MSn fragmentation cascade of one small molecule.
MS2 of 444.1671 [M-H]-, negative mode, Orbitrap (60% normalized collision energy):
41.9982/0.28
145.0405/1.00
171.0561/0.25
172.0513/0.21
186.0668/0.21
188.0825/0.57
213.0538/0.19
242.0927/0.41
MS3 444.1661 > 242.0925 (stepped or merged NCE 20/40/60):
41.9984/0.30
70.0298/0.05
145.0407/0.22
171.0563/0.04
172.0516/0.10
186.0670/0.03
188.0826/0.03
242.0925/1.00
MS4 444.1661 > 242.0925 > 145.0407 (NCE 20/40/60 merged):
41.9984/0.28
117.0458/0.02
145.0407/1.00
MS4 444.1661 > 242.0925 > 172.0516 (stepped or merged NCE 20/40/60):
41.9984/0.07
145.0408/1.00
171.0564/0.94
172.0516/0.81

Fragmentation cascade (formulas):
C24H22N5O4- -(C11H10N2O2)-> C13H12N3O2- -(C5H7NO)-> C8H5N2O-
C24H22N5O4- -(C11H10N2O2)-> C13H12N3O2- -(C4H6O)-> C9H6N3O-
{"formula": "C24H23N5O4", "class": "Diazanaphthalenes / Benzodiazines", "np_class": "Alkaloids / Anthranilic acid alkaloids / Quinazoline alkaloids", "smiles": "C1(CC2(O)c3ccccc3N3C(=O)C(C)NC32)C(=O)NC(C)c2nc3ccccc3c(=O)n21", "name": "Fumiquinazoline a", "main_family": "Trichocomaceae"}
